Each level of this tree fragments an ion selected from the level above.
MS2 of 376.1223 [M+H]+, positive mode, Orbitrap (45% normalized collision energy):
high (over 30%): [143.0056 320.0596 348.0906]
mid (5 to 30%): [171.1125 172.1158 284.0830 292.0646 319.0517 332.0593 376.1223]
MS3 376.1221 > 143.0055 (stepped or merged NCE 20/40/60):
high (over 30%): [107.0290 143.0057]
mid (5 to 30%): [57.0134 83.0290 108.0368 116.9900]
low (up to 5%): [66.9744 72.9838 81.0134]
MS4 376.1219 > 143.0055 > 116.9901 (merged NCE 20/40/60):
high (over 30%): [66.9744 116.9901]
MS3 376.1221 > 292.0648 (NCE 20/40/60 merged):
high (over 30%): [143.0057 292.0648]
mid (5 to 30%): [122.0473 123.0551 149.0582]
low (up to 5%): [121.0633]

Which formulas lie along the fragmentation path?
C19H20ClFN3O2+ -(C12H15N3O2)-> C7H5ClF+ -(C2H2)-> C5H3ClF+
C19H20ClFN3O2+ -(C5H8O)-> C14H12ClFN3O+
Question: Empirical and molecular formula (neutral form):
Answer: C19H19ClFN3O2
Question: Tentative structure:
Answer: CCOc1cc2ncnc(NCc3c(F)cccc3Cl)c2cc1OCC
Question: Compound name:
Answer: N-(2-chloro-6-fluorobenzyl)-6,7-diethoxyquinazolin-4-amine
